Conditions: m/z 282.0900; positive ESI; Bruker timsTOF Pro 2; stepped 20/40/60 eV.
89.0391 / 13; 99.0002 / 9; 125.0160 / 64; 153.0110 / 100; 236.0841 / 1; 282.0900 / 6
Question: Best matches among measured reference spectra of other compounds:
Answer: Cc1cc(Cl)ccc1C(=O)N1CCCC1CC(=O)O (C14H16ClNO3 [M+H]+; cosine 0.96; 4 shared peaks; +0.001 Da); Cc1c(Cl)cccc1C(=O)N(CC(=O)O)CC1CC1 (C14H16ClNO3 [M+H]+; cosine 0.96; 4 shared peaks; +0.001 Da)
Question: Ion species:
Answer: [M+H]+
Question: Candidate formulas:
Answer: C12H15N3O3S (-2.5 ppm), C14H16ClNO3 (+3.0 ppm), C10H14F3N3OS (+6.2 ppm), C9H13F6NO2 (-8.3 ppm); 34 CHNOPSFCl formulas within 10 ppm
Question: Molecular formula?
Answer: C14H16ClNO3
Question: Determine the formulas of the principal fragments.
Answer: 153.0110 C8H6ClO+; 125.0160 C7H6Cl+; 89.0391 C7H5+
Question: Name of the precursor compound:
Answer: 2-[(3-chloro-2-methylphenyl)formamido]-3-cyclopropylpropanoic acid
Question: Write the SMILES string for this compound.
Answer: Cc1c(Cl)cccc1C(=O)NC(CC1CC1)C(=O)O
